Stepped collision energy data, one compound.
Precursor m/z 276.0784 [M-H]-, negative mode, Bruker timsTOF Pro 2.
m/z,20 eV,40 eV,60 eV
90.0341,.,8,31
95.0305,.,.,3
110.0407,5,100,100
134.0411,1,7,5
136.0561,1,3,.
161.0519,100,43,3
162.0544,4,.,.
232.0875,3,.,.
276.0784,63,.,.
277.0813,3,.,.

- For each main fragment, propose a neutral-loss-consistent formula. 161.0519 C9H6FN2-
- Determine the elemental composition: C13H12FN3O3
- Known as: (2S)-2-{[1-(3-fluorophenyl)-1H-pyrazol-3-yl]formamido}propanoic acid
- Enter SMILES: CC(NC(=O)c1ccn(-c2cccc(F)c2)n1)C(=O)O
